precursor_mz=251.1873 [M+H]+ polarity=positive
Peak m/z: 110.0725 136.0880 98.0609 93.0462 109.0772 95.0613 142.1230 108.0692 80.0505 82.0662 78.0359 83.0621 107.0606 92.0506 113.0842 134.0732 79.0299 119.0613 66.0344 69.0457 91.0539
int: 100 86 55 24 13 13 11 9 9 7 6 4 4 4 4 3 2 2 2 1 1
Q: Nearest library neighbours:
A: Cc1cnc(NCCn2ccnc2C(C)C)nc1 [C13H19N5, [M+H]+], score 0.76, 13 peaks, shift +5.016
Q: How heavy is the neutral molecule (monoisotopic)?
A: 250.1794
Q: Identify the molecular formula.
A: C13H22N4O
Q: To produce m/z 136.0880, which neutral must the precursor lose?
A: C6H13NO
Q: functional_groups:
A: amide
Q: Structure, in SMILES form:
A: CCC(CC)C(=O)NCCNc1ccc(C)nn1
Q: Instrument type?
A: Bruker timsTOF Pro 2
Q: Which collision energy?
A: 60 eV
Q: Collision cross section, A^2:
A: 162.7
